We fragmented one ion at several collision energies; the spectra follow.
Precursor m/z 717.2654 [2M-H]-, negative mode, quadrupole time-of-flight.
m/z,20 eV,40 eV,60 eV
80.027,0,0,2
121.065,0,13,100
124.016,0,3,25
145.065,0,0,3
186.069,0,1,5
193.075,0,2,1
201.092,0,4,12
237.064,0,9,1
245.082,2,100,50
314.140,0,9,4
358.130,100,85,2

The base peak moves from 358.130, C19H20NO6-, at the lowest energy to 121.065, C8H9O-, at the highest.
Formula: C19H21NO6
Smiles: Cc1ccc(OCc2ccc(C(=O)N3CCOCC3C(=O)O)o2)c(C)c1
